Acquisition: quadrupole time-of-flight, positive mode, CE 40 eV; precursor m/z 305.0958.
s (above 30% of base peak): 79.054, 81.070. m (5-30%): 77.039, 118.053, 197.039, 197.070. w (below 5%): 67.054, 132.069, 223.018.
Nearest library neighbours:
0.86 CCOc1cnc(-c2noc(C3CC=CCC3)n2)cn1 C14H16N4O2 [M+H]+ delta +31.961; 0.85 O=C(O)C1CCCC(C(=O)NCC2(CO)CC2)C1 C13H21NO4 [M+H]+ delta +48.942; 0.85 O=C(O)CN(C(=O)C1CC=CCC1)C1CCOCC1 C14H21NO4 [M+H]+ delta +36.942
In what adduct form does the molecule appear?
[M+H-H2O]+
Neutral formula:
C15H18N2O4S
Major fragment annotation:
197.070 C12H9N2O+, 197.039 C8H9N2O2S+, 118.053 C7H6N2+, 81.070 C6H9+, 79.054 C6H7+, 77.039 C6H5+, 67.054 C5H7+
Suggested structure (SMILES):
CS(=O)(=O)c1ccc(-c2noc(CC3(O)CCCC3)n2)cc1
